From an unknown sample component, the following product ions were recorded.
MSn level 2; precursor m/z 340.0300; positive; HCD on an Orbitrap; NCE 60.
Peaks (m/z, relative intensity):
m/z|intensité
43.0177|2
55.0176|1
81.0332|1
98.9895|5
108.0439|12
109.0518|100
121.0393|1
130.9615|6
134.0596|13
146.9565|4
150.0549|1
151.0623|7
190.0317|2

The [M+H]+ assignment implies a neutral mass of 340.0300 - 1.0073 = 339.0227 Da.
Candidates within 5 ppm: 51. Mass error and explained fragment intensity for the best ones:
C9H14ClN5O3S2 +0.2 ppm, 100%
C11H11F2NO7S +0.9 ppm, 96%
C16H10N3O2PS -1.2 ppm, 94%
C14H13NO5S2 -2.3 ppm, 98%
Rather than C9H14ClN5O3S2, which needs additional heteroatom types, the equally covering C14H13NO5S2 is selected (-2.3 ppm, RDBE 9).
With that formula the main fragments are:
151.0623 C8H9NO2+, loss of C6H5O3S2
146.9565 C4H3O2S2+, loss of C10H11NO3
134.0596 C8H8NO+, loss of C6H6O4S2
130.9615 C4H3OS2+, loss of C10H11NO4
Proposed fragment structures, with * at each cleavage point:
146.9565 *S(=O)(=O)c1cccs1
134.0596 *c1ccc(N(*)C(C)=O)cc1
This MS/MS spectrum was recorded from c1ccc(S(=O)(=O)N(C(C)=O)c2ccc(OC(C)=O)cc2)s1, which has the formula C14H13NO5S2.
